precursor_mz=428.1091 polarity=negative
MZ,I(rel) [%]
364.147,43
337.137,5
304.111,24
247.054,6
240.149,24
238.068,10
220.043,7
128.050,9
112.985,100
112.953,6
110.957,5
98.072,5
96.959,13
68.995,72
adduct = [M-H]-
formula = C21H23N3O3S2
precursor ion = C21H22N3O3S2-
smiles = CC1=C(c2ccccc2)S(=O)(=O)N=C1N1CCCN(C(=O)Cc2cccs2)CC1
name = 1-[4-(4-METHYL-1,1-DIOXIDO-5-PHENYL-3-ISOTHIAZOLYL)-1,4-DIAZEPAN-1-YL]-2-(2-THIENYL)ETHANONE
instrument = Orbitrap ID-X
collision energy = merged NCE 20/60
